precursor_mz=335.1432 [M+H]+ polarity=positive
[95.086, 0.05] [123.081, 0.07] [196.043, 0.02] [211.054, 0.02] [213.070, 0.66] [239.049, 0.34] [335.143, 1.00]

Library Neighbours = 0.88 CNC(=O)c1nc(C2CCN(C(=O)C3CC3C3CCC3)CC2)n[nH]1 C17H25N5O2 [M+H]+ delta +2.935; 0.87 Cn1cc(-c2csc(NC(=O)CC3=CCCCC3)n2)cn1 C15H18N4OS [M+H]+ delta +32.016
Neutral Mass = 334.1351
Candidate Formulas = C12H25F3N2OS2 (-0.3 ppm), C7H18ClF3N10 (+0.8 ppm), C17H22N2O3S (+2.4 ppm), C9H18F4N6O3 (-5.2 ppm); 63 CHNOPSFCl formulas within 10 ppm
Formula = C17H22N2O3S
Fragments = 239.049 C10H11N2O3S+, 123.081 C8H11O+, 95.086 C7H11+
Smiles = O=C(O)c1cnc(C2CCN(C(=O)CC3=CCCCC3)CC2)s1
Instrument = Bruker timsTOF Pro 2
Collision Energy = 20 eV
Ccs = 185.2
